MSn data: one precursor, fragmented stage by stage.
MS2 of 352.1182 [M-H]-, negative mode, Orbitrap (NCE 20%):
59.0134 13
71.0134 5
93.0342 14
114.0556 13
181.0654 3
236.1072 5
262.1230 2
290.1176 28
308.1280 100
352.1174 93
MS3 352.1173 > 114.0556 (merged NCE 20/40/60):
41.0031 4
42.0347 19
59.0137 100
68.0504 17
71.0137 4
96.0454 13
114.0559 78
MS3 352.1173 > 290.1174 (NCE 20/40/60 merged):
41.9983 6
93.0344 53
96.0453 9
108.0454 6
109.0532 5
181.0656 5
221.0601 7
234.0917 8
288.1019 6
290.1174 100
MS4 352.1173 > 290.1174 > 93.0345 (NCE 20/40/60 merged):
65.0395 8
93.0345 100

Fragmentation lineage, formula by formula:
C20H18NO5- -(C15H10O3)-> C5H8NO2-
C20H18NO5- -(CH2O3)-> C19H16NO2- -(C13H11NO)-> C6H5O-
1. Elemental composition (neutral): C20H19NO5
2. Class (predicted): Benzopyrans / 1-benzopyrans
3. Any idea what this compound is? 9H-Xanthene-9-propanoic acid, .alpha.-amino-.alpha.-[(1S,2S)-2-carboxycyclopropyl]-, (.alpha.S)-
4. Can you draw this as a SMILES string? NC(CC1c2ccccc2Oc2ccccc21)(C(=O)O)C1CC1C(=O)O
